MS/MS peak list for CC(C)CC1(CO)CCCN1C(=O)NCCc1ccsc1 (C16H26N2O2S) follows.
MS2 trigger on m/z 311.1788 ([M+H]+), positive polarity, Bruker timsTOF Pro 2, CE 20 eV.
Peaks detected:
311.179 100 C16H27N2O2S+
158.154 72 C9H20NO+
128.053 66 C6H10NS+
140.144 61 C9H18N+
184.134 35 C10H18NO2+
111.027 26 C6H7S+
293.169 24 C16H25N2OS+
123.117 16 C9H15+
Collision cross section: 172.8
